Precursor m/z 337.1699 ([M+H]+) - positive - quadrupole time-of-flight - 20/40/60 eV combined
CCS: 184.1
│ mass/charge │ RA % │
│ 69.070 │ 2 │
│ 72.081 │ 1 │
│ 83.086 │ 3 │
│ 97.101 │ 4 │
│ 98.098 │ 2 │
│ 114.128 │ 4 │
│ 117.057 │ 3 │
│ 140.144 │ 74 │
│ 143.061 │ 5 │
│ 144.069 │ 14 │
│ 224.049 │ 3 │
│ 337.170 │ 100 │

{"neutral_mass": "336.1620", "precursor_ion": "C16H25N4O2S+", "fragments": "224.049 C9H10N3O2S+; 144.069 C9H8N2+; 143.061 C9H7N2+; 140.144 C9H18N+; 114.128 C7H16N+; 97.101 C7H13+", "formula": "C16H24N4O2S", "groups": "tertiary amine, aniline nitrogen, nitrile, sulfonamide, benzene ring, piperidine", "smiles": "CC1CC(C)CN(CCNc2ccc(S(N)(=O)=O)cc2C#N)C1", "name": "3-cyano-4-{[2-(3,5-dimethylpiperidin-1-yl)ethyl]amino}benzene-1-sulfonamide"}
